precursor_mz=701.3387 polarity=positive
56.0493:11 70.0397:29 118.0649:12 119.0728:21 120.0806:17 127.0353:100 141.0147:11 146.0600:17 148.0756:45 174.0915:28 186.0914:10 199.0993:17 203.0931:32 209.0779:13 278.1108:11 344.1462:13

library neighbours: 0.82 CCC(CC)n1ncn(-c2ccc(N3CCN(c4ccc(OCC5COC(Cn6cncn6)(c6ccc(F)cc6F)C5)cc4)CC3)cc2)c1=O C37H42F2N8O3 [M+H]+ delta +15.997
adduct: [M+H]+
neutral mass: 700.3297
formula: C37H42F2N8O4
fragments: 203.0931 C10H11N4O+; 174.0915 C11H12NO+; 148.0756 C9H10NO+; 146.0600 C9H8NO+; 127.0353 C7H5F2+; 120.0806 C8H10N+; 118.0649 C8H8N+; 70.0397 C2H4N3+
class: Organoheterocyclic compounds > Diazinanes > Piperazines
groups: alcohol; aniline nitrogen; benzene ring; piperazine; aryl fluoride
smiles: CCC(C(C)O)n1ncn(-c2ccc(N3CCN(c4ccc(OCC5COC(Cn6cncn6)(c6ccc(F)cc6F)C5)cc4)CC3)cc2)c1=O
name: Posaconazole
instrument: Orbitrap ID-X
collision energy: merged NCE 20/45/60
